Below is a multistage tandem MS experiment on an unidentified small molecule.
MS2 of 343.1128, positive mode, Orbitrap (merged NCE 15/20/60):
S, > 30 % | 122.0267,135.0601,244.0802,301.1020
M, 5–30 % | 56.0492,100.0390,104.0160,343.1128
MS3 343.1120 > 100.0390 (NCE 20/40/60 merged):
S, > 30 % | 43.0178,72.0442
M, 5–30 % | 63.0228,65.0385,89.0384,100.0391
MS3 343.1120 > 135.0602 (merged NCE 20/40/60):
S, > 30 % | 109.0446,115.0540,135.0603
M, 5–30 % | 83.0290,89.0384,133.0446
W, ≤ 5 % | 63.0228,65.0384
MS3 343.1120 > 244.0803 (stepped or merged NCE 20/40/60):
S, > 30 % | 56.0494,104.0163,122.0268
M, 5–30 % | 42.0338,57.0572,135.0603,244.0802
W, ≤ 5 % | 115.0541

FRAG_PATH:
C15H20FN2O4S+ -(C11H14FNO2S)-> C4H6NO2+
C15H20FN2O4S+ -(C6H12N2O4S)-> C9H8F+
C15H20FN2O4S+ -(C4H5NO2)-> C11H15FNO2S+
- What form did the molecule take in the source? [M+H]+
- State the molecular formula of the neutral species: C15H19FN2O4S
- Annotation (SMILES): CC(=O)NCC(=O)N1CCC(c2ccccc2F)S(=O)(=O)CC1
